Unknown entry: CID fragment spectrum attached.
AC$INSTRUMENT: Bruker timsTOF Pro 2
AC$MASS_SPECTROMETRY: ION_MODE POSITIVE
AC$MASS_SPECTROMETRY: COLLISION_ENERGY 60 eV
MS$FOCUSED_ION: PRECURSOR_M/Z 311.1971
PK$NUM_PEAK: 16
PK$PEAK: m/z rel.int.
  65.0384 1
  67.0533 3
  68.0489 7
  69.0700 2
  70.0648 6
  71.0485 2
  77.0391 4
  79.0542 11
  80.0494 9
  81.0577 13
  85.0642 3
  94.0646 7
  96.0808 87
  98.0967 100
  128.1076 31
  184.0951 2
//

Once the [M+H]+ adduct is accounted for, M = 311.1971 - 1.0073 = 310.1898 Da.
How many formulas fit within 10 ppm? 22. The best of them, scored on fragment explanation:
C16H26N2O4 +1.8 ppm, 100%
C17H22N6 -2.5 ppm, 99%
C10H27N6O3P +5.2 ppm, 89%
C14H23FN6O -6.2 ppm, 99%
C16H27ClN4 -8.4 ppm, 99%
Candidates C16H26N2O4 and C17H22N6 share identical fragment coverage; final call C16H26N2O4 (+1.8 ppm, RDBE 5).
With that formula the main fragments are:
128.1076 C7H14NO+, loss of C9H13NO3
98.0967 C6H12N+, loss of C10H15NO4
96.0808 C6H10N+, loss of C10H17NO4
81.0577 C5H7N+, loss of C11H20NO4
80.0494 C5H6N+, loss of C11H21NO4
79.0542 C6H7+, loss of C10H20N2O4
68.0489 C4H6N+, loss of C12H21NO4
Product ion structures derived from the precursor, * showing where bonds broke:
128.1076 *N1CC2(CCCOC2)C1
The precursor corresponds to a C16H26N2O4 species with structure COC1CCCCN(CC(=O)N2CC3(CCCOC3)C2)C1=O.
